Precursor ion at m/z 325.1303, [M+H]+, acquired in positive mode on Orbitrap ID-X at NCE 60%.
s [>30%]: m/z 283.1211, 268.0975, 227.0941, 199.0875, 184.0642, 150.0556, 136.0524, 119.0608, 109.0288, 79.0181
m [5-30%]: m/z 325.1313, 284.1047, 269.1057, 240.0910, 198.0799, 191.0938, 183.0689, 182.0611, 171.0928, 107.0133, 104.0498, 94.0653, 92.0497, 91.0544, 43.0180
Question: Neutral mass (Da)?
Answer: 324.1222
Question: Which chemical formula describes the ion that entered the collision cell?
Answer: C17H17N4O3+
Question: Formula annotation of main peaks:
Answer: 283.1211 C15H15N4O2+; 227.0941 C12H11N4O+; 136.0524 C8H8O2+; 109.0288 C6H5O2+; 79.0181 C5H3O+
Question: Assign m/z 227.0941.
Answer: C12H11N4O+
Question: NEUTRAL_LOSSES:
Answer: C2H2O (ketene) to 283.1211
Question: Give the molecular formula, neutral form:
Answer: C17H16N4O3
Question: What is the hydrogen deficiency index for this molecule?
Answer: 12
Question: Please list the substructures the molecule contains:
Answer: amide; benzene ring
Question: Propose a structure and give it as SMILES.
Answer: CC(=O)Nc1cc2nn(-c3ccc4c(c3)OCCO4)nc2cc1C
